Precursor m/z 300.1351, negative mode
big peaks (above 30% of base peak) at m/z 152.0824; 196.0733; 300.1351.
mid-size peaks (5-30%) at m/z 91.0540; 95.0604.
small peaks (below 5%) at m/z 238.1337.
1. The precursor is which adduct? [M-H]-
2. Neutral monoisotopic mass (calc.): 301.1426
3. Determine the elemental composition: C16H19N3O3
4. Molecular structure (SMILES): c1(C)cc(C(=O)N(CCc2ccccc2)CC(=O)O)nn1C
5. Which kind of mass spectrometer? Bruker timsTOF Pro 2
6. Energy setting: 20/40/60 eV combined
7. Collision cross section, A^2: 188.0
